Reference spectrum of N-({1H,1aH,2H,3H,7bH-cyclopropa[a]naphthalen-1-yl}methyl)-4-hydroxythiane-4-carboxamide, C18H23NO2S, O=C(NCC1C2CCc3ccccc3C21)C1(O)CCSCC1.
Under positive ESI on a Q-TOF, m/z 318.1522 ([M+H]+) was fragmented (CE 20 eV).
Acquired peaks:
x 318.153 rel 999, x 300.142 rel 195, x 186.128 rel 424, x 174.128 rel 300, x 162.059 rel 80, x 157.102 rel 281, x 129.037 rel 175, x 117.037 rel 173
CCS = 173.4
